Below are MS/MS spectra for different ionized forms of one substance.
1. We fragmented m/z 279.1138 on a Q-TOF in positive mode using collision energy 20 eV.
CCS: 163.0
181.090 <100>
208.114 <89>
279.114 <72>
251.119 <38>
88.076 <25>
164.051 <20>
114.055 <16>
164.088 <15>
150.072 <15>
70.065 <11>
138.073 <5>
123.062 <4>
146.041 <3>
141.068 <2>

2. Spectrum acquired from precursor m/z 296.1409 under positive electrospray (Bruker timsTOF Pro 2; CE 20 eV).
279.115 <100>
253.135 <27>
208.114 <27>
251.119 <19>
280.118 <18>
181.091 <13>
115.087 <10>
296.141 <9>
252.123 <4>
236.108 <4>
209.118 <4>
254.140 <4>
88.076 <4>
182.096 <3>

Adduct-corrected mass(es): 295.1331 from 279.1138 as [M+H-NH3]+, 295.1336 from 296.1409 as [M+H]+.
1. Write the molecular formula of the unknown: C14H18FN3O3
2. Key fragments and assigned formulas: from the [M+H-NH3]+ precursor, 251.119 C13H16FN2O2+, 208.114 C12H15FNO+, 181.090 C10H12FNO+, 164.051 C9H7FNO+, 88.076 C4H10NO+
3. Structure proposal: CC(C(=O)NC(N)=O)N1CCOC(c2ccc(F)cc2)C1
